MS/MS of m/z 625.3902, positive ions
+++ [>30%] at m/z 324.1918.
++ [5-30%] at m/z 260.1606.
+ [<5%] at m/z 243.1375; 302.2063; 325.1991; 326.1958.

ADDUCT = [2M+Na]+
FORMULA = C15H23N7
GROUPS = piperidine; pyrimidine
SMILES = CNc1cc(N2CCCC(c3nncn3C(C)C)C2)ncn1
INSTRUMENT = Bruker timsTOF Pro 2
COLLISION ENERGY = stepped 20/40/60 eV
CCS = 245.2
